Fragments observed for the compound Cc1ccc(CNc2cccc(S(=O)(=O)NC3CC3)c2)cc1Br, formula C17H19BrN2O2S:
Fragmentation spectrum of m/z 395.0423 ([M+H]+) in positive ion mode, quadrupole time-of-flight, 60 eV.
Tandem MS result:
**+++ (above 30% of base peak)** 77.039 [C6H5+], 103.055 [C8H7+], 104.062 [C8H8+], 182.981 [C8H8Br+]
**++ (5-30%)** 78.047 [C6H6+], 102.047 [C8H6+]
**+ (below 5%)** 102.050
